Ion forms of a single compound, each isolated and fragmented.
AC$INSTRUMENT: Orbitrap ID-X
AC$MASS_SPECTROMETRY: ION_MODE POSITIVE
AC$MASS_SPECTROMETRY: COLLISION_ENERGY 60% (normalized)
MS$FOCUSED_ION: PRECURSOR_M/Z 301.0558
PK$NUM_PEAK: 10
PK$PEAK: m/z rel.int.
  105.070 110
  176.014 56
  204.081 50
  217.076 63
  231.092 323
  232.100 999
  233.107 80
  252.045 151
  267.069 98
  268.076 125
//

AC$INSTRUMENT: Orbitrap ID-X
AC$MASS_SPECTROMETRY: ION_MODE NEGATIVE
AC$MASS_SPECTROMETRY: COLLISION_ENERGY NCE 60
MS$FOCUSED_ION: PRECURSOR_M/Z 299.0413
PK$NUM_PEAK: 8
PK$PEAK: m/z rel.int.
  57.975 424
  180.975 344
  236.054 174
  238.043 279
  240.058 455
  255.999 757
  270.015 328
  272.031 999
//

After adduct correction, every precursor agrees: 300.0485 from 301.0558 as [M+H]+; 300.0486 from 299.0413 as [M-H]-.
From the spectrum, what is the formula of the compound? C16H13ClN2S. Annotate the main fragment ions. from the [M-H]- precursor, 272.031 C15H11ClNS-; 255.999 C14H7ClNS-; 240.058 C15H11ClN-; 180.975 C8H4ClNS-; 57.975 CNS-. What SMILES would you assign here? Cc1ccccc1C1=NCC(=S)Nc2ccc(Cl)cc21. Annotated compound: 7-chloro-5-(2-methylphenyl)-1,3-dihydro-2H-1,4-benzodiazepine-2-thione.
